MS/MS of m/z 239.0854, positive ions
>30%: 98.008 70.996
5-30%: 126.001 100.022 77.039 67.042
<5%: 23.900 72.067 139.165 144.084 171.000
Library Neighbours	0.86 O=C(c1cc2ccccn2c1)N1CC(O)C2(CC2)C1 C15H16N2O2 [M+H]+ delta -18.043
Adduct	[M+H-CH3OH]+
Formula	C12H18N2O3S
Precursor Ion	C11H15N2O2S+
Rdbe	5
Smiles	C1CCN(C(=O)c2cc(C)sn2)CC1(CO)OC
Name	[3-methoxy-1-(5-methyl-1,2-thiazole-3-carbonyl)piperidin-3-yl]methanol
Instrument	Bruker timsTOF Pro 2
Collision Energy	60 eV
Ccs	147.5
